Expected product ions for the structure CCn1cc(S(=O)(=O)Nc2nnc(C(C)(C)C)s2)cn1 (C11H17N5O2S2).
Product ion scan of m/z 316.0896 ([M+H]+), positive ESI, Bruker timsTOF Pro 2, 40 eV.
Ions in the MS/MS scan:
**Big peaks [>30%]** 159.0229
**Mid-size peaks [5-30%]** 95.0608	97.0767	101.0425	111.0557	130.9913	142.0441	157.0677	220.0215
**Small peaks [<5%]** 115.0203	144.0814	163.9584
CCS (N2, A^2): 174.6
